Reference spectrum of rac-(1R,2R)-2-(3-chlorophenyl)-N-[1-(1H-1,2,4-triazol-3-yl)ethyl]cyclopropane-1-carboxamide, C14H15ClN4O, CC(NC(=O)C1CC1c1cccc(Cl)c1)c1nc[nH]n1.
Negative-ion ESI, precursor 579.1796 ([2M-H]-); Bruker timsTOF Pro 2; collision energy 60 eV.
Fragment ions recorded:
abundant, >30%: 94.038; 94.043; 194.038; 289.087
Collision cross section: 250.4
